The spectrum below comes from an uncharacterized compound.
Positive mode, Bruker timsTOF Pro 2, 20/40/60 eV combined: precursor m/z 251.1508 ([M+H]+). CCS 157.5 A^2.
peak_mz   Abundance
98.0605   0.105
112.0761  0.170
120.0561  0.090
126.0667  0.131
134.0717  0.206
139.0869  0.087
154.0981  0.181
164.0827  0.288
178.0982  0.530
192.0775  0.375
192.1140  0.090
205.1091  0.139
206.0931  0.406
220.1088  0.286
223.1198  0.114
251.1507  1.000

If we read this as [M+H]+, the neutral should be 251.1508 - 1.0073 = 250.1435 Da.
How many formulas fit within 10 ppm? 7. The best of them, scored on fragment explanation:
C12H18N4O2 +2.2 ppm, 100%
C9H19FN4O3 -2.4 ppm, 24%
C7H19ClN8 +5.6 ppm, 70%
Note: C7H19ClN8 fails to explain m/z 154.0981, but C12H18N4O2 accounts for it as C7H12N3O+.
Chosen: C12H18N4O2. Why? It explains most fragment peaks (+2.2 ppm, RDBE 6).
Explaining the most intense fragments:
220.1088 C11H14N3O2+, loss of methylamine (CH5N)
206.0931 C10H12N3O2+, loss of C2H7N
192.0775 C9H10N3O2+, loss of C3H9N
178.0982 C9H12N3O+, loss of C3H7NO
164.0827 C8H10N3O+, loss of C4H9NO
Final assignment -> 5-[(6-ethoxypyrazin-2-yl)amino]-1-methylpiperidin-2-one, C12H18N4O2, CCOc1cncc(NC2CCC(=O)N(C)C2)n1
Isomers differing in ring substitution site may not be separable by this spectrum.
